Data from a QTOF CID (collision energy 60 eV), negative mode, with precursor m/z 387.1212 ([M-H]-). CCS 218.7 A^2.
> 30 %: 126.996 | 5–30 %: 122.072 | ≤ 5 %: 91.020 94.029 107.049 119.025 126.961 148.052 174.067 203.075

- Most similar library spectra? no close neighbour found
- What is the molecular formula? C19H21ClN4O3
- Deduce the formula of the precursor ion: C19H20ClN4O3-
- Propose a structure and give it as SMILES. CCc1ncc(NC(=O)C2CC(=O)N(CCOc3ccccc3Cl)C2)cn1
